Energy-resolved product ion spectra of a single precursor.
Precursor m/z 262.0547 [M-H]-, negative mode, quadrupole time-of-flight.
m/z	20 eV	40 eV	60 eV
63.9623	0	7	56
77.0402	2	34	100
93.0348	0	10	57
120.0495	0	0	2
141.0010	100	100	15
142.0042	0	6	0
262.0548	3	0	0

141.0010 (C6H5O2S-) dominates at low energy and 77.0402 (C6H5-) at high energy.
{"fragments": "141.0010 C6H5O2S-, 93.0348 C6H5O-, 77.0402 C6H5-, 63.9623 O2S-", "formula": "C13H13NO3S", "smiles": "Cc1ccc(NS(=O)(=O)c2ccccc2)c(O)c1"}
